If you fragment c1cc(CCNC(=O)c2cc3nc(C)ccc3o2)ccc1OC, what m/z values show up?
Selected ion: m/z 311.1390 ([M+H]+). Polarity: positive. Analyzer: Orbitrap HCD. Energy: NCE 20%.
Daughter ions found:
> 30 %: [311.1390 [C18H19N2O3+]]
5–30 %: [135.0800 [C9H11O+]]
